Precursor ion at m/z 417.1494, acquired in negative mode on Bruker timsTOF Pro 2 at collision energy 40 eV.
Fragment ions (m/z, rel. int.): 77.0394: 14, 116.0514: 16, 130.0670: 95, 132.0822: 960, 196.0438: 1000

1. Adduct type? [M+HCOO]-
2. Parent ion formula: C21H25N2O5S-
3. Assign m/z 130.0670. C9H8N-
4. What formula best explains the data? C20H24N2O3S
5. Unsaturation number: 10
6. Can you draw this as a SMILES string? Cc1ccccc1CC(C)NC(=O)N1CCS(=O)(=O)c2ccccc2C1
